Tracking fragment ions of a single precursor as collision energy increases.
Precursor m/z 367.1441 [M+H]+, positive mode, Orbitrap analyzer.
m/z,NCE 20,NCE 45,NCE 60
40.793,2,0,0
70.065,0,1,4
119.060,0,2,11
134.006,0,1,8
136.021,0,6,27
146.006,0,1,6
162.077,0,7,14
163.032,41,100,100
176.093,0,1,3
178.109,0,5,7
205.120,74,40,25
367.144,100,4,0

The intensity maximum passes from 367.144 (C17H19N8S+) at low energy to 163.032 (C8H7N2S+) at high energy.
Question: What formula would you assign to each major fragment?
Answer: 205.120 C9H13N6+, 163.032 C8H7N2S+, 162.077 C7H8N5+, 119.060 C7H7N2+
Question: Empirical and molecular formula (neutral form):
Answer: C17H18N8S
Question: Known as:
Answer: 1-{[3-(THIOPHEN-2-YL)-1H-PYRAZOL-4-YL]METHYL}-4-{[1,2,4]TRIAZOLO[4,3-B]PYRIDAZIN-7-YL}PIPERAZINE
Question: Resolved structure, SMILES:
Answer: c1csc(-c2[nH]ncc2CN2CCN(c3cnn4cnnc4c3)CC2)c1
